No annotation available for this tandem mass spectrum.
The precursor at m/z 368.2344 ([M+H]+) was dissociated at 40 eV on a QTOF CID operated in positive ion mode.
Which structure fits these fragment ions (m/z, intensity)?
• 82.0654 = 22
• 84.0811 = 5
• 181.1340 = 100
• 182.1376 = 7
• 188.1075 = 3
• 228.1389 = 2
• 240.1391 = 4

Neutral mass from [M+H]+: 368.2344 - 1.0073 = 367.2271 Da.
The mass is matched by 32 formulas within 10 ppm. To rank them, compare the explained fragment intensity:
C12H30FN9OS -1.9 ppm, 95%
C22H29N3O2 +3.1 ppm, 95%
C15H26FN9O +7.3 ppm, 95%
C13H31FN7O2P +2.8 ppm, 93%
Candidate C22H29N3O2 preferred (+3.1 ppm, RDBE 10); candidates such as C15H26FN9O achieve the same coverage only with more heteroatom kinds.
Sub-formulas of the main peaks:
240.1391 C16H18NO+, loss of C6H12N2O
181.1340 C10H17N2O+, loss of C12H13NO
84.0811 C5H10N+, loss of C17H20N2O2
82.0654 C5H8N+, loss of C17H22N2O2
Fragment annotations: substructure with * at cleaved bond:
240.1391 *CCCC(*)c1nc(-c2ccccc2)c(C(C)C)o1
181.1340 *C1CCCN1CC(=O)NCC1CC1
84.0811 *CN1CCCC1*
82.0654 *CN1CCCC1*
Candidate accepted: CC(C)c1oc(C2CCCN2CC(=O)NCC2CC2)nc1-c1ccccc1, C22H29N3O2.
Stereo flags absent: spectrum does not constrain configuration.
